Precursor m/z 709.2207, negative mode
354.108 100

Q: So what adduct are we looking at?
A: [2M-H]-
Q: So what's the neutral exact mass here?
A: 355.1144
Q: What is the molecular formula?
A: C16H16F3N3O3
Q: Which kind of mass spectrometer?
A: Bruker timsTOF Pro 2
Q: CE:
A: 20 eV
Q: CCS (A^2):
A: 241.6
